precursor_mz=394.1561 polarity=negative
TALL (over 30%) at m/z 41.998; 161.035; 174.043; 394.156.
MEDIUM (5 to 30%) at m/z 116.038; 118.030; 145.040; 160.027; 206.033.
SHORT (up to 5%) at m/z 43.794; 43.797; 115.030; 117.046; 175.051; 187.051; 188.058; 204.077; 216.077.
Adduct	[M-H]-
Candidate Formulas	C18H21N9S (-1.7 ppm), C22H22FN3O3 (-2.9 ppm), C16H30ClN3O4S (-3.0 ppm), C13H29F3N3O3PS (+3.7 ppm), C13H25N5O9 (-4.7 ppm); 52 CHNOPSFCl formulas within 5 ppm
Formula	C22H22FN3O3
Fragments	174.043 C9H6N2O2-; 161.035 C8H5N2O2-; 160.027 C8H4N2O2-; 116.038 C7H4N2-; 41.998 CNO-
Diagnostic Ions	41.998 = cyanate
Class	Organic oxygen compounds > Organooxygen compounds > Carbonyl compounds
Smiles	O=C(c1ccc(F)cc1)C1CCN(CCn2c(=O)[nH]c3ccccc3c2=O)CC1
Name	Ketanserin
Instrument	Orbitrap ID-X, MSn scans merged into one pseudo-MS2
Collision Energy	merged NCE 20/40/60
